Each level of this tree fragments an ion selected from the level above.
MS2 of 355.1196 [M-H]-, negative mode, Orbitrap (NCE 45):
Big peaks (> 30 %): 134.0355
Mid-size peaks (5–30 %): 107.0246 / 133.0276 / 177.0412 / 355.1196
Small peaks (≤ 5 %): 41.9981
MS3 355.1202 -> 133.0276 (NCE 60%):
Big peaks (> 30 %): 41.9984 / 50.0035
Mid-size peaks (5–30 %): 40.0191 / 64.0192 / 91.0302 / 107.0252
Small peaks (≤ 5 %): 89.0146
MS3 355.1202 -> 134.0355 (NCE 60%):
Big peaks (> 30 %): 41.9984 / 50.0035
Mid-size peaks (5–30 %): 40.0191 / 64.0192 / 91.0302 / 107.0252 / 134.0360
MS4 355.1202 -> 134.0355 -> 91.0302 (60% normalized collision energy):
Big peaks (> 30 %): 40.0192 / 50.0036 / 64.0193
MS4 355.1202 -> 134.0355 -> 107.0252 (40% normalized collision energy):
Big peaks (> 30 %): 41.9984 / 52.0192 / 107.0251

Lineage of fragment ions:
C21H15N4O2- -(C15H12NO)-> C6H3N3O-
C21H15N4O2- -(C15H11NO)-> C6H4N3O- -(CHNO)-> C5H3N2-
C21H15N4O2- -(C15H11NO)-> C6H4N3O- -(CHN)-> C5H3N2O-
MolecularFormula:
C21H16N4O2
In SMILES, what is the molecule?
O=C(c1ccc2[nH]c(=O)[nH]c2n1)N1Cc2ccccc2-c2ccccc2C1
